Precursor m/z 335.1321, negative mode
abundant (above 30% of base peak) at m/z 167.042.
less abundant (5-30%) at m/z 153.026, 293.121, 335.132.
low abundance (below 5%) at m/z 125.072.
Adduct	[M-H]-
Candidate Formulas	C16H18F2N4O2 (-1.2 ppm), C12H25N4O3PS (+2.6 ppm), C11H16N10O3 (-3.9 ppm), C11H21F5N4S (-4.0 ppm); 30 CHNOPSFCl formulas within 5 ppm
Formula	C16H18F2N4O2
Precursor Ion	C16H17F2N4O2-
Smiles	CC(=O)N1CCC(NC(=O)Cn2cnc3cc(F)c(F)cc32)CC1
Instrument	Orbitrap ID-X
Collision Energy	NCE 30
